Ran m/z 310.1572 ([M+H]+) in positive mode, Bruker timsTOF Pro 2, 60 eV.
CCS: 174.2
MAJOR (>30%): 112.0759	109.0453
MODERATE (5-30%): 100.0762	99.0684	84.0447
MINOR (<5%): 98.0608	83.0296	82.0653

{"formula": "C15H20FN3O3", "smiles": "C(N)(=O)C1C(C)OCCN1CC(=O)NCc1ccc(F)cc1", "name": "(2R,3S)-4-({[(4-fluorophenyl)methyl]carbamoyl}methyl)-2-methylmorpholine-3-carboxamide"}
